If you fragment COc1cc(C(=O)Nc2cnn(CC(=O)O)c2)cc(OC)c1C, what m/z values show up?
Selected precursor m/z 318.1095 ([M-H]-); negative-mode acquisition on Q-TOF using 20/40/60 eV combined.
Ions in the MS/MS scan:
strong, > 30 %: [274.120 [C14H16N3O3-]]
medium, 5–30 %: [259.097 194.082 [C10H12NO3-] 318.111 [C15H16N3O5-] 136.053 [C6H6N3O-] 247.109 160.040 [C9H6NO2-]]
weak, ≤ 5 %: [258.089 [C13H12N3O3-] 244.073 [C12H10N3O3-] 188.035 203.059 217.062 218.080 231.102 122.036 [C5H4N3O-] 231.078 [C12H11N2O3-]]
